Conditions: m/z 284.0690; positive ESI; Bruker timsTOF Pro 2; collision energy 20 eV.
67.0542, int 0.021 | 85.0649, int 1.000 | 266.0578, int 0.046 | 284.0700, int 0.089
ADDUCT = [M+H]+
NEUTRAL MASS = 283.0611
FORMULA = C13H14ClNO4
FRAGMENTS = 266.0578 C13H13ClNO3+; 85.0649 C5H9O+
SMILES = c1c(NC(=O)C2CCCCO2)cc(Cl)cc1C(=O)O
NAME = 3-chloro-5-(oxane-2-amido)benzoic acid
